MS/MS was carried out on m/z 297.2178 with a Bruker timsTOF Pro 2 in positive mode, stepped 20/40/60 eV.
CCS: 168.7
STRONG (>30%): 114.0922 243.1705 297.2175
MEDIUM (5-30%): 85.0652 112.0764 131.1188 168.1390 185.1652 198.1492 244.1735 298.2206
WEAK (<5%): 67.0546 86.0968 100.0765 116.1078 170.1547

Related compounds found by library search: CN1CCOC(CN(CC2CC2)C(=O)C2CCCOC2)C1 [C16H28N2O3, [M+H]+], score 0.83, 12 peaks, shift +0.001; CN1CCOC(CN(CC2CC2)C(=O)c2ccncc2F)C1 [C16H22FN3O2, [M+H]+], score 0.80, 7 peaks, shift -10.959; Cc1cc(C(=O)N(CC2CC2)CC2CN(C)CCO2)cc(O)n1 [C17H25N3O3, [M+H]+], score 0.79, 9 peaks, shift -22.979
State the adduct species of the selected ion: [M+H]+
Exact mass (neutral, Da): 296.2100
Which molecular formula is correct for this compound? C16H28N2O3
Neutral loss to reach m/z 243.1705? C4H6
What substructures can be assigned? amide; tertiary amine; morpholine
Elucidated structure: C1CCCOC1C(=O)N(CC1CC1)CC1CN(C)CCO1
